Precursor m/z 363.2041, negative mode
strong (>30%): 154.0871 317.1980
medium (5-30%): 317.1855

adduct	[M+HCOO]-
formula	C17H26N4O2
smiles	O=C(NCC1(O)CCCCC1)Nc1cccnc1N1CCCC1
instrument	Bruker timsTOF Pro 2
collision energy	20 eV
ccs	190.6
